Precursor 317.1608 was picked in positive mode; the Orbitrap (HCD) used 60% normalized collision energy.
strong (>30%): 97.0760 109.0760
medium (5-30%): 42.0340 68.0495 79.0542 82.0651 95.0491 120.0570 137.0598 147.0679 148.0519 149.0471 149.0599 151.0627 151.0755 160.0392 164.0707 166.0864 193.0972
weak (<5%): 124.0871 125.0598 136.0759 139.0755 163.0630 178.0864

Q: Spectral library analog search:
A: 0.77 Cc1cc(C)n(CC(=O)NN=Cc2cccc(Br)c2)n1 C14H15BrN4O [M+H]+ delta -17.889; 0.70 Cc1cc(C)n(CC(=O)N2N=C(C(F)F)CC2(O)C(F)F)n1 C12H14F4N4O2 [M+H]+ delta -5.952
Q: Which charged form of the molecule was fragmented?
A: [M+H]+
Q: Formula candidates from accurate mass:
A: C16H20N4O3 (-0.1 ppm), C13H21FN4O4 (-3.7 ppm), C11H20F4N4O2 (+4.1 ppm), C15H24O7 (+4.2 ppm); 19 CHNOPSFCl formulas within 5 ppm
Q: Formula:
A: C16H20N4O3
Q: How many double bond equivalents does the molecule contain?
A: 9
Q: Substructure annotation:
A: amide, methoxy, benzene ring, pyrazole
Q: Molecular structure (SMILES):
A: COc1ccc(C=NNC(=O)Cn2nc(C)cc2C)c(OC)c1
